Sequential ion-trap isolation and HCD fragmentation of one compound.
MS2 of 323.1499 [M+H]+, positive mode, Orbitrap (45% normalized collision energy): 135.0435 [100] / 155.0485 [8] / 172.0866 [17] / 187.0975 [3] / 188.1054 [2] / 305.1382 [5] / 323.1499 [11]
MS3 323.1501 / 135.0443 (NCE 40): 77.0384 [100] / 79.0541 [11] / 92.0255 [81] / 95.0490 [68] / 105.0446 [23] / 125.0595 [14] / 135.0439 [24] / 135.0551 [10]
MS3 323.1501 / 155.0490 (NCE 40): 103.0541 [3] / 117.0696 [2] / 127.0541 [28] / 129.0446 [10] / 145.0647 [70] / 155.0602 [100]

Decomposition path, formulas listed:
C18H19N4O2+, minus C10H12N4 gives C8H7O2+
{"formula": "C18H18N4O2", "smiles": "COc1ccc(C(=O)NCc2cncc(-c3cnn(C)c3)c2)cc1"}
